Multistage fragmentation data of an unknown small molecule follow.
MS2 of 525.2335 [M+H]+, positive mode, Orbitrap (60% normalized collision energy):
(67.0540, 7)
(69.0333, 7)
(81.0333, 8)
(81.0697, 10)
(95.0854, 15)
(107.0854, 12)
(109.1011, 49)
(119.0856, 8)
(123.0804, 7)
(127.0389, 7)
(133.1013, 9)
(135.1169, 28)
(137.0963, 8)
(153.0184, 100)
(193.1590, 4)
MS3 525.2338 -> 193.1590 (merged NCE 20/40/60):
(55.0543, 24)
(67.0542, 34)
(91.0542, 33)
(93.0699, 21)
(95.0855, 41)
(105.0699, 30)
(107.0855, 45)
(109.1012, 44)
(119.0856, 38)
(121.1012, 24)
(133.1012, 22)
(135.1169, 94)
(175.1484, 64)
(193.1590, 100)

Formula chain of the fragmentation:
C26H37O11+ -(C13H16O10)-> C13H21O+
formula	C26H36O11
class	Fatty acyl glycosides
smiles	CC1=CC(=O)CC(C)(C)C1CCC(C)OC1OC(COC(=O)c2cc(O)c(O)c(O)c2)C(O)C(O)C1O
